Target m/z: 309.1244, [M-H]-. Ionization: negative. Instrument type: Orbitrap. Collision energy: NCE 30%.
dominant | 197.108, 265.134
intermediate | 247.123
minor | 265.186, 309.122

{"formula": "C18H18N2O3", "smiles": "Cc1ccc(Cc2ccccn2)cc1NC(=O)C1(C(=O)O)CC1"}
